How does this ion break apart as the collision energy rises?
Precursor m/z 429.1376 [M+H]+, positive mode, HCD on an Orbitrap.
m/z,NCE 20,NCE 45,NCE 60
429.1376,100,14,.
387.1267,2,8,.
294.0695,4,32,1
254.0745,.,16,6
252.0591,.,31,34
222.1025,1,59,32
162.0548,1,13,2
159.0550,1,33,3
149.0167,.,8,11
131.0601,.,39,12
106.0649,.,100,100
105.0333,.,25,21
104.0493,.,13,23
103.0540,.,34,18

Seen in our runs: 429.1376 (C24H21N4O2S+) tops the low-energy scan, 106.0649 (C7H8N+) tops the high-energy scan.
FORMULA	C24H20N4O2S
SMILES	CC(=O)Nc1ccc(C(=O)CSc2nnc(-c3ccccc3)n2-c2ccccc2)cc1
